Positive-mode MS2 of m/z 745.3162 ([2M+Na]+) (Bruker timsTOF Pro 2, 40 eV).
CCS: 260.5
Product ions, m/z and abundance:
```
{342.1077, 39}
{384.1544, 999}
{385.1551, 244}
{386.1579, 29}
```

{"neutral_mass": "361.1638", "formula": "C18H23N3O5", "precursor_ion": "C36H46N6NaO10+", "smiles": "CCn1c(=O)c2ccccc2n(CC(=O)NCCC(=O)OC(C)C)c1=O"}
